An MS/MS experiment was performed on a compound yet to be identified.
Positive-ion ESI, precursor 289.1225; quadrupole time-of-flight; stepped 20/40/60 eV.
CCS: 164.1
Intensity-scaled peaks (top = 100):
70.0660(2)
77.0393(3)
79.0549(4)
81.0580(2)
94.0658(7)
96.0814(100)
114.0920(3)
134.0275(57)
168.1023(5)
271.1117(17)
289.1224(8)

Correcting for [M+H]+, the parent compound comes out at 289.1225 - 1.0073 = 288.1152 Da.
formula_candidates=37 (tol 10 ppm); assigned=C12H20N2O4S; error=+2.9 ppm; rdbe=4
Interpreting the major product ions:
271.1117 C12H19N2O3S+, loss of water (H2O)
168.1023 C9H14NO2+, loss of C3H7NO2S
134.0275 C4H8NO2S+, loss of C8H13NO2
114.0920 C6H12NO+, loss of C6H9NO3S
96.0814 C6H10N+, loss of C6H11NO4S
94.0658 C6H8N+, loss of C6H13NO4S
79.0549 C6H7+, loss of C6H14N2O4S
77.0393 C6H5+, loss of C6H16N2O4S
Correct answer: C1CC12CN(C(=O)CCN1CCCS1(=O)=O)CC2O with formula C12H20N2O4S
